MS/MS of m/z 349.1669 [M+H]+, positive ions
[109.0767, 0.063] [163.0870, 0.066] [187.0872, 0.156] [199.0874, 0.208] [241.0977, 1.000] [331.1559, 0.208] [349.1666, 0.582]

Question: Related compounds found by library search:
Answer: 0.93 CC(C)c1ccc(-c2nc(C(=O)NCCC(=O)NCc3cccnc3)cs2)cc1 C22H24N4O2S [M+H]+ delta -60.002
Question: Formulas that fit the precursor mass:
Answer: C13H26F2O8 (+0.1 ppm), C16H29Cl2F3 (-0.6 ppm), C17H29FO2S2 (+0.9 ppm), C20H20N4O2 (+2.9 ppm); 60 CHNOPSFCl formulas within 10 ppm
Question: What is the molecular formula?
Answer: C20H20N4O2
Question: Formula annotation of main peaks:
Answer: 331.1559 C20H19N4O+; 241.0977 C14H13N2O2+; 199.0874 C12H11N2O+; 187.0872 C11H11N2O+; 163.0870 C9H11N2O+
Question: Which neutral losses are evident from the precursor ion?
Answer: H2O (water) to 331.1559
Question: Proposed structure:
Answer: O=C(NCCC(=O)NCc1ccccn1)c1cc(C)c2ccccc2n1
Question: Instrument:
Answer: Bruker timsTOF Pro 2
Question: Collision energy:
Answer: 20 eV
Question: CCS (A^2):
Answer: 184.8
